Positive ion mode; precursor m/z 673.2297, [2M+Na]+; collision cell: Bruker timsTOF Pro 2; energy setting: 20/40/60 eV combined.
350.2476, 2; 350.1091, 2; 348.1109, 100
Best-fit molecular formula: C13H19N5O3S
